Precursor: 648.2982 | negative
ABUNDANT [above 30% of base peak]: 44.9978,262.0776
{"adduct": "[M+HCOO]-", "formula": "C40H37N5O", "precursor_ion": "C41H38N5O3-", "class": "Benzimidazoles / Phenylbenzimidazoles", "smiles": "c1ccc(Cn2c(-c3ccc(OCC(C4CCNCC4)n4c(-c5ccccc5)nc5ccccc54)cc3)nc3ccccc32)cc1", "name": "Deltarasin", "instrument": "Orbitrap ID-X", "collision_energy": "60% (normalized)"}
